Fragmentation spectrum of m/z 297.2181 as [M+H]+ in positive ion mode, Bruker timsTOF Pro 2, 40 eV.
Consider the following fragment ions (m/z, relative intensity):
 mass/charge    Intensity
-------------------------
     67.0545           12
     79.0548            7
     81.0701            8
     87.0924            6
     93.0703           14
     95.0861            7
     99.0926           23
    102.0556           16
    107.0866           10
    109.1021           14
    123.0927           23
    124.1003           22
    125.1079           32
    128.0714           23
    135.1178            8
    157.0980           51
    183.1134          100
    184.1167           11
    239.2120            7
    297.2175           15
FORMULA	C16H28N2O3
SMILES	C1CCCCC12CCC(CN1CCN(C(=O)CO)CC1)O2
